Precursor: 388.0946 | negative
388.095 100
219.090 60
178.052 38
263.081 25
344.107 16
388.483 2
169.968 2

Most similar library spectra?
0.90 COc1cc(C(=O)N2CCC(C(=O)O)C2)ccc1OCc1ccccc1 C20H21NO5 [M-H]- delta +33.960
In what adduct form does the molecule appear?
[M-H]-
What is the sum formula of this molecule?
C20H20ClNO5
Annotated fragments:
344.107 C19H19ClNO3-, 219.090 C12H13NO3-, 178.052 C9H8NO3-
SMILES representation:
COc1cc(C(=O)N2CCC(C(=O)O)C2)ccc1OCc1ccc(Cl)cc1
Instrument:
Bruker timsTOF Pro 2
Which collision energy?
20 eV
Collision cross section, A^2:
202.6
